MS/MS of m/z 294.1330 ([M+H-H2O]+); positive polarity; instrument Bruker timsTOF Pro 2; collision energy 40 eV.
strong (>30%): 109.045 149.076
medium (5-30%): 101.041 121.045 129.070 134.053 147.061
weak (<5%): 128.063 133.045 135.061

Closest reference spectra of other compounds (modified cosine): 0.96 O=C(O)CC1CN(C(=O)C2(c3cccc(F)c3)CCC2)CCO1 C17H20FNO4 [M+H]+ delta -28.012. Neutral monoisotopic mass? 311.1355. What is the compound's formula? C16H22FNO2S. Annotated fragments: 149.076 C10H10F+, 121.045 C8H6F+, 109.045 C7H6F+. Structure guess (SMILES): CSCC(C)(O)CNC(=O)C1(c2cccc(F)c2)CCC1.
